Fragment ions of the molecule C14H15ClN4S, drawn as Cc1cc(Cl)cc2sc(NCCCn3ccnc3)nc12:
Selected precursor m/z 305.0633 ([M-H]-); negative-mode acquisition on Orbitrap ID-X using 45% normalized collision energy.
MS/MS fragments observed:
**above 30% of base peak** 67.0296
**5-30%** 195.9859 196.9938 305.0627
**below 5%** 181.9829
